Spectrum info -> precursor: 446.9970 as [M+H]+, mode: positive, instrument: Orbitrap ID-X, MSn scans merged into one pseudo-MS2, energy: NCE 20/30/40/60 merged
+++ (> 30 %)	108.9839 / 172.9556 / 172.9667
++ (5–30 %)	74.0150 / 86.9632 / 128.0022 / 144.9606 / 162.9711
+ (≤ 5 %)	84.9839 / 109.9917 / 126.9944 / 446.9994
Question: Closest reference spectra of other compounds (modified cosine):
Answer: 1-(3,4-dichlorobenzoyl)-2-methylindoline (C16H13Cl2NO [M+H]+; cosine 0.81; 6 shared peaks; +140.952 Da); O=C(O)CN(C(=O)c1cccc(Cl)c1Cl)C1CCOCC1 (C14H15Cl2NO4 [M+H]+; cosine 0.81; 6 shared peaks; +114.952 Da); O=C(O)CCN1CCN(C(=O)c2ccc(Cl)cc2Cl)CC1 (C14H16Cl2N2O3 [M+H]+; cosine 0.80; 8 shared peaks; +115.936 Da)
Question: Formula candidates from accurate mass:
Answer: C20H12Cl2N2O4S (+0.5 ppm), C14H16ClFO9S2 (-2.5 ppm), C9H9F6N4O6PS (+2.8 ppm), C12H10ClF3N4O7S (-3.0 ppm), C18H17Cl2O5PS (-3.2 ppm); 184 CHNOPSFCl formulas within 5 ppm
Question: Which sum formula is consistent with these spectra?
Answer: C20H12Cl2N2O4S
Question: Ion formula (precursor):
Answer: C20H13Cl2N2O4S+
Question: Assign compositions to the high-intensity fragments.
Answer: 172.9556 C7H3Cl2O+, 162.9711 C6H5Cl2O+, 144.9606 C6H3Cl2+, 126.9944 C6H4ClO+, 108.9839 C6H2Cl+, 74.0150 C6H2+
Question: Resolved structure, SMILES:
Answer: O=C(Oc1cccc(NC2=NS(=O)(=O)c3ccccc32)c1)c1ccc(Cl)cc1Cl
Question: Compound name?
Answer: 3-[(1,1-dioxido-1,2-benzisothiazol-3-yl)amino]phenyl 2,4-dichlorobenzoate
